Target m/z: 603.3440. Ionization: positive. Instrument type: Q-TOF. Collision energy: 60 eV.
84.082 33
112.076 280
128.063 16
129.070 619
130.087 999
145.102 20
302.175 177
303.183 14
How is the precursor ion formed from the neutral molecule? [2M+H]+
Suggest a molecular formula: C18H23NO3
Diagnostic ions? 84.082 = tetrahydropyridinium (piperidine type)
Compound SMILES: O=C(O)C1CCN(C(=O)CC2CCc3ccccc3C2)CC1
